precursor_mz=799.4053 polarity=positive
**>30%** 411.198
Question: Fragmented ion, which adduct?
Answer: [2M+Na]+
Question: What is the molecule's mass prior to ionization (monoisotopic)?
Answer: 388.2086
Question: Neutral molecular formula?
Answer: C18H27F3N4O2
Question: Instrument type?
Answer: Bruker timsTOF Pro 2
Question: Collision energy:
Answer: 20/40/60 eV combined
Question: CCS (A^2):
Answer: 271.2
